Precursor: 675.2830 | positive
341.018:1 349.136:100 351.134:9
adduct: [2M+Na]+
formula: C16H23FN2O2S
instrument: Bruker timsTOF Pro 2
collision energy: 40 eV
ccs: 241.7
